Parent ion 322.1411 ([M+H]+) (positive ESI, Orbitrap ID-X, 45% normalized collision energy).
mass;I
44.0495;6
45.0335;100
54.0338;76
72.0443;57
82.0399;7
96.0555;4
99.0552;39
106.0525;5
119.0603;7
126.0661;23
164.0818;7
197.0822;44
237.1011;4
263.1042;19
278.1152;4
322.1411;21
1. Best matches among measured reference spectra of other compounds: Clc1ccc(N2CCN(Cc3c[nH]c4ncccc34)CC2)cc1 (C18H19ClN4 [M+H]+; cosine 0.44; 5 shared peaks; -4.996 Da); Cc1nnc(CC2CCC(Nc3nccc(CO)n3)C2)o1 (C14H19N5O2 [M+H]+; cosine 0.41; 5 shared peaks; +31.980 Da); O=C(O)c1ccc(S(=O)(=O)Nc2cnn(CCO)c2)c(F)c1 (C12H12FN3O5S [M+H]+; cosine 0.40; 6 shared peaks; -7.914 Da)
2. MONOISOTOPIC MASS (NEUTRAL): 321.1338
3. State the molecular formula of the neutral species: C16H15N7O
4. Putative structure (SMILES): N(c1cnn(CCO)c1)c1ccc2nnc(-c3ccccc3)n2n1
